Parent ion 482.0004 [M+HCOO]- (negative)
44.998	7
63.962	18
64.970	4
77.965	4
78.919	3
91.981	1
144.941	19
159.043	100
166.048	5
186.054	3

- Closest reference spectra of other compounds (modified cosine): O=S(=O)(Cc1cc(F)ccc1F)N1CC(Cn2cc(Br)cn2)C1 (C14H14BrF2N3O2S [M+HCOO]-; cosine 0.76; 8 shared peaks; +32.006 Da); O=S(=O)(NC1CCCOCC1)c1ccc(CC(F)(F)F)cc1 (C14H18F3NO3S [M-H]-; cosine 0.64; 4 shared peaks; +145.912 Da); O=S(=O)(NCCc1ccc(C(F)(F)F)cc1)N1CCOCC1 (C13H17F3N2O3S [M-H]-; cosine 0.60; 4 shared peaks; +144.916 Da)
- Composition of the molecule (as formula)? C15H15BrF3N3O2S
- Fragment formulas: 159.043 C8H6F3-, 144.941 C3H2BrN2-, 78.919 Br-, 77.965 NO2S-, 64.970 HO2S-, 63.962 O2S-
- Neutral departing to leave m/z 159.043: C8H10BrN3O4S
- Which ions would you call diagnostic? 78.919 = bromide
- Which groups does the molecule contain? sulfonamide, benzene ring, pyrazole, trifluoromethyl, aryl bromide
- Proposed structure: O=S(=O)(Cc1ccc(C(F)(F)F)cc1)N1CC(Cn2cc(Br)cn2)C1
- Instrument: Orbitrap ID-X
- Collision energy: 60% (normalized)
